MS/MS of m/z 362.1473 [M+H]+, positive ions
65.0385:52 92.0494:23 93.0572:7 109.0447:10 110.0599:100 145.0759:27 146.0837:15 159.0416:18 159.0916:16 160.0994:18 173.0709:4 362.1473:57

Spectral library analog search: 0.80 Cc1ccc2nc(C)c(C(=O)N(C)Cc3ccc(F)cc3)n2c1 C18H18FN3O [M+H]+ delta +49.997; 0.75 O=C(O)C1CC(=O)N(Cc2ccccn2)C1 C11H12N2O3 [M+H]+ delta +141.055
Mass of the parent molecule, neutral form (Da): 361.1402
Anyone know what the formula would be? C19H18F3N3O
Structure, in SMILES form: Cc1ccn2c(C(=O)N(C)Cc3cccc(C(F)(F)F)c3)c(C)nc2c1
MS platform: Orbitrap ID-X, MSn scans merged into one pseudo-MS2
Which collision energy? stepped or merged NCE 20/40/60
